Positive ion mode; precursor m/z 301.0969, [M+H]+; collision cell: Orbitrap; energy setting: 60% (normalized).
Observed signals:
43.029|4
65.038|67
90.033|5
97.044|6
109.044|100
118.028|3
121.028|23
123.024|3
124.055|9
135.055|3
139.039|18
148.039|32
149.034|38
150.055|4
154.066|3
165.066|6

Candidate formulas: C9H18F2N4OS2 (+2.0 ppm), C13H18Cl2N4 (-4.1 ppm), C12H9FN8O (+4.3 ppm), C16H13FN2O3 (-4.7 ppm); 27 CHNOPSFCl formulas within 5 ppm
Determine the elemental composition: C16H13FN2O3
Any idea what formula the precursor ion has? C16H14FN2O3+
Top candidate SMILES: O=C(Cc1ccc(F)cc1)NN=Cc1ccc2c(c1)OCO2
